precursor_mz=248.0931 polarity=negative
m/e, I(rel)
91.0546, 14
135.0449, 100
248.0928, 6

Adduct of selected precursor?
[M-H]-
Formulas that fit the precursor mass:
C13H15NO4 (+1.1 ppm), C11H17F2NOS (+1.9 ppm), C7H16N5O3P (+5.2 ppm), C8H15F4NO3 (+6.3 ppm), C11H12FN5O (-8.9 ppm); 10 CHNOPSFCl formulas within 10 ppm
Determine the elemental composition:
C13H15NO4
What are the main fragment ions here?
91.0546 C7H7-
double_bond_equivalents:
7
Propose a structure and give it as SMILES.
Cc1cccc(C(=O)N2CCOCC2C(=O)O)c1
Which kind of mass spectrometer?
Bruker timsTOF Pro 2
Energy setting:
20/40/60 eV combined
